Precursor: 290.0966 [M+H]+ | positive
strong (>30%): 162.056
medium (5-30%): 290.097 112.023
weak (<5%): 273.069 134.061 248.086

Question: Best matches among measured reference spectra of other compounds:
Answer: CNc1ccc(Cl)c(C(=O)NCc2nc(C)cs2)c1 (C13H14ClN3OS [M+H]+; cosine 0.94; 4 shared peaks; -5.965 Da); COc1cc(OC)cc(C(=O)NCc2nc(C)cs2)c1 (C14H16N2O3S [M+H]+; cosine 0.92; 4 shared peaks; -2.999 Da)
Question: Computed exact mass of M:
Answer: 289.0885
Question: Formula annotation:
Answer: C14H15N3O2S
Question: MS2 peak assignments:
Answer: 273.069 C14H13N2O2S+; 162.056 C9H8NO2+; 112.023 C5H6NS+
Question: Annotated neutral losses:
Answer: H3N (ammonia) to 273.069
Question: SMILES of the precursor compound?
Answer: c1c(NC(C)=O)cccc1C(=O)NCc1nc(C)cs1
Question: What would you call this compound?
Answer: 3-acetamido-N-[(4-methyl-1,3-thiazol-2-yl)methyl]benzamide
Question: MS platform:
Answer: Bruker timsTOF Pro 2
Question: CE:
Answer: 20 eV
Question: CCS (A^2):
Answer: 171.1
